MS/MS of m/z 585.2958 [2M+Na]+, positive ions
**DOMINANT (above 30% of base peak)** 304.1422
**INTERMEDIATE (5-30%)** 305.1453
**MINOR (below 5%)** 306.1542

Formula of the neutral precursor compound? C17H19N3O
Instrument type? Bruker timsTOF Pro 2
Which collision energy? 20/40/60 eV combined
Collision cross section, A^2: 250.5
